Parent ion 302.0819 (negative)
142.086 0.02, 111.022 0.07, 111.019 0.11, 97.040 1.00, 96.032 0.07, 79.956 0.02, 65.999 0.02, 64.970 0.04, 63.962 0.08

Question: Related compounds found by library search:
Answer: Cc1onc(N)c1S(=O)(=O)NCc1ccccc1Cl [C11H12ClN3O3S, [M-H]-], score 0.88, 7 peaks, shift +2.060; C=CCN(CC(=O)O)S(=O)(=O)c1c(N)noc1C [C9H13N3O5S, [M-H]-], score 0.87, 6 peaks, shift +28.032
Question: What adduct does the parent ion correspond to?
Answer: [M-H]-
Question: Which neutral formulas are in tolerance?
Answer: C11H23ClFNOS2 (-0.6 ppm), C11H17N3O5S (+0.9 ppm), C13H14N5O2P (+2.2 ppm); 54 CHNOPSFCl formulas within 10 ppm
Question: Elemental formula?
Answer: C11H17N3O5S
Question: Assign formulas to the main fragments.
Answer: 97.040 C4H5N2O-, 64.970 HO2S-, 63.962 O2S-
Question: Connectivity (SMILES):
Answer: C1CC(C)(C)N(S(=O)(=O)c2c(N)noc2C)C1C(=O)O
Question: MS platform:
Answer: Bruker timsTOF Pro 2
Question: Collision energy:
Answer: 60 eV
Question: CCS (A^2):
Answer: 161.7
